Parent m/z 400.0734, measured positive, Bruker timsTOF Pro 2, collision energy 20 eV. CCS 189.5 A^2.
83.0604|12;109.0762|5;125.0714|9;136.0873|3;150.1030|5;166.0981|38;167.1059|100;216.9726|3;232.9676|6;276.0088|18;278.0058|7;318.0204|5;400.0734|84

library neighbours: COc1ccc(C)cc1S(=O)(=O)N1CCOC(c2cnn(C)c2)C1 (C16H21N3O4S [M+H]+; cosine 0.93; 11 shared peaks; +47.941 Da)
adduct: [M+H]+
candidate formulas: C16H18ClN3O5S (+1.4 ppm), C20H10ClN7O (+6.5 ppm), C20H9F4N3O2 (+7.6 ppm), C10H23ClFN3O6S2 (-9.9 ppm); 207 CHNOPSFCl formulas within 10 ppm
formula: C16H18ClN3O5S
fragments: 318.0204 C12H13ClNO5S+, 276.0088 C10H11ClNO4S+, 232.9676 C8H6ClO4S+, 166.0981 C8H12N3O+, 150.1030 C8H12N3+, 125.0714 C6H9N2O+, 109.0762 C6H9N2+, 83.0604 C4H7N2+
name: 4-[(7-chloro-2,3-dihydro-1,4-benzodioxin-6-yl)sulfonyl]-2-(1-methyl-1H-pyrazol-4-yl)morpholine
smiles: Cn1cc(C2CN(S(=O)(=O)c3cc4c(cc3Cl)OCCO4)CCO2)cn1
